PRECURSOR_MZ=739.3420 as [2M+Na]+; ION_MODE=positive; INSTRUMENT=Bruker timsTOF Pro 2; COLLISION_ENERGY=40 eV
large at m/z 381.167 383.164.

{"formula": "C16H27ClN4O3", "precursor_ion": "C32H54Cl2N8NaO6+", "rdbe": "5"}
